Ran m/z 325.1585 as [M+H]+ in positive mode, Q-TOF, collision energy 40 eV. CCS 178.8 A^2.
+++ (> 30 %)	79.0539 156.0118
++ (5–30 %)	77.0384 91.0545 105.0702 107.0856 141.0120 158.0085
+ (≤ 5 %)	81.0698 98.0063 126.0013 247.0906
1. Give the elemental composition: C16H24N2O3S
2. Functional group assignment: amide; methoxy; thiazole
3. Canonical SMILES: CCOC1CC(NC(=O)c2csc(COC)n2)C12CCCC2
